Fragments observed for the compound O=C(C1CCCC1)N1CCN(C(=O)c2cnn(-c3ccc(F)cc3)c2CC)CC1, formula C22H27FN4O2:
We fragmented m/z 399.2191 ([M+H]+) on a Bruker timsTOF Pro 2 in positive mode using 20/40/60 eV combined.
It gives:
69.0699 / 3, 150.0719 / 5, 174.0591 / 2, 202.0545 / 6, 217.0781 / 100, 303.1616 / 5, 399.2193 / 9
CCS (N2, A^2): 200.2
